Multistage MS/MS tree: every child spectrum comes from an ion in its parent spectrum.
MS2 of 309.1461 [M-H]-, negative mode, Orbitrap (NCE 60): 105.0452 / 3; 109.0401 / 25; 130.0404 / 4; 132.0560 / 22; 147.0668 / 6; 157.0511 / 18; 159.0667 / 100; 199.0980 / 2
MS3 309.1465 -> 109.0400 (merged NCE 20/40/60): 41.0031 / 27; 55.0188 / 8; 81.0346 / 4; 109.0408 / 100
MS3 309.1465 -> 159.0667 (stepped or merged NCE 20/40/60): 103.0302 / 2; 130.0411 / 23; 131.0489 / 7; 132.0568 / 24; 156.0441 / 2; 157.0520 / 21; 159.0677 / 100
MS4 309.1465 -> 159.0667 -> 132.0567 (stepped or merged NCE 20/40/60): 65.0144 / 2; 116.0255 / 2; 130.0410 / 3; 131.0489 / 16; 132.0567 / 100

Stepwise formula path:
C16H17N6O- -(C11H12N4)-> C5H5N2O-
C16H17N6O- -(C8H10N2O)-> C8H7N4- -(CHN)-> C7H6N3-
{"formula": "C16H18N6O", "smiles": "C1C(Cn2nc(C)ccc2=O)CN1c1ncnc2cc(C)[nH]c12"}
